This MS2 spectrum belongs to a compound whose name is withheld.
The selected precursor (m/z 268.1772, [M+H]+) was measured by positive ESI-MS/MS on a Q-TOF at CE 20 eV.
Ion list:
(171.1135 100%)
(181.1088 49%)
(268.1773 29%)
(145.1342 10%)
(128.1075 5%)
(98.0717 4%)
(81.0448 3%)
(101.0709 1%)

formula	C12H21N5O2
smiles	C(NC(=O)NCc1cc[nH]n1)C(C)N1CCOCC1
